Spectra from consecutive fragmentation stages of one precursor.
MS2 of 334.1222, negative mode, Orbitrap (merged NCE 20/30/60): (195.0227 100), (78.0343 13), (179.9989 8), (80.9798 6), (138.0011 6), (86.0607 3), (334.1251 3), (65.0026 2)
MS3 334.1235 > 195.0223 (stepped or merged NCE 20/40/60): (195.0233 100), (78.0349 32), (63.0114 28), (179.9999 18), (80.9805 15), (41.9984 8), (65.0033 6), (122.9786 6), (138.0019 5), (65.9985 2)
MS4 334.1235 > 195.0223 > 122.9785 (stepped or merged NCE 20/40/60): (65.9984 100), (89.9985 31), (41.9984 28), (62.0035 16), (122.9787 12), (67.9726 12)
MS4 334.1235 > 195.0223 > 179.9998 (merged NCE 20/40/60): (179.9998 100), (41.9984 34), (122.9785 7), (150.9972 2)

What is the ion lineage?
C16H20N3O3S- -(C8H13NO)-> C8H7N2O2S- -(CH3)-> C7H4N2O2S-
Q: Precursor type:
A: [M-H]-
Q: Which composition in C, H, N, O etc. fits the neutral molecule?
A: C16H21N3O3S
Q: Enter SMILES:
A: c1c(C(=O)NC2CCCCCC2)sc2c1c(=O)n(C)c(=O)n2C
